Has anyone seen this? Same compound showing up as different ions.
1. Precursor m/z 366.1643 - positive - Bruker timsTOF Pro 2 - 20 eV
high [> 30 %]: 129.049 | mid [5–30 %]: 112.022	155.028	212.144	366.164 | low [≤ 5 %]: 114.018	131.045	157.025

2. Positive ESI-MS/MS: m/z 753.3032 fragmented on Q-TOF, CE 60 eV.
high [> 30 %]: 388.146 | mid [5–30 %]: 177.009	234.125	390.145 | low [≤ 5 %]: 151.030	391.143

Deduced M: 365.1570 from 366.1643 as [M+H]+, 365.1570 from 753.3032 as [2M+Na]+.
Q: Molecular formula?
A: C21H23N3OS
Q: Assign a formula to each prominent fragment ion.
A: from the [2M+Na]+ precursor, 388.146 C21H23N3NaOS+; 234.125 C15H17NNa+; 177.009 C6H6N2NaOS+
Q: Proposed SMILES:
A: Cc1csc(CNC(=O)NCCC(c2ccccc2)c2ccccc2)n1
